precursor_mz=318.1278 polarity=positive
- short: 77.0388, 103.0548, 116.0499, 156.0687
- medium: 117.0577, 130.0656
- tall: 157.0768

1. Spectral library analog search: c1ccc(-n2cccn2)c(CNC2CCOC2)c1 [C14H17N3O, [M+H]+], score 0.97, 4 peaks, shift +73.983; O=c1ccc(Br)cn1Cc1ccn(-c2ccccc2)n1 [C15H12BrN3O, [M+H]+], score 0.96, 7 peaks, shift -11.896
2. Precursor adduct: [M+H]+
3. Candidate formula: C16H19N3O2S
4. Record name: 1-(morpholin-4-yl)-2-{[(1-phenyl-1H-pyrazol-3-yl)methyl]sulfanyl}ethan-1-one
5. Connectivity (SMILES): O=C(CSCc1ccn(-c2ccccc2)n1)N1CCOCC1
6. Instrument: Bruker timsTOF Pro 2
7. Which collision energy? 40 eV
8. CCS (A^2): 172.4
